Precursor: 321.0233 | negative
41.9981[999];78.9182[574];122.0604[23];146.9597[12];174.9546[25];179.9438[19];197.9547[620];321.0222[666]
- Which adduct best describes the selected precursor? [M-H]-
- Suggest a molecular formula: C14H15BrN2O2
- Which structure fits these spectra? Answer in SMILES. O=C(NC1CC(=O)N(C2CC2)C1)c1ccc(Br)cc1
- Which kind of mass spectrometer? Orbitrap ID-X, MSn scans merged into one pseudo-MS2
- Which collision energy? merged NCE 20/30/40/60
